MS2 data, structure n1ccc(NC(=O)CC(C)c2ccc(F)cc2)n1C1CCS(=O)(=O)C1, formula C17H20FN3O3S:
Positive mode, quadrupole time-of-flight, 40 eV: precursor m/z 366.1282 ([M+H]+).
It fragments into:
30-100%: [123.0608, 202.0649]
5-30%: [84.0562, 103.0551, 119.0167, 248.1200]
0-5%: [108.0559, 109.0454, 230.1093]
Collision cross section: 175.8
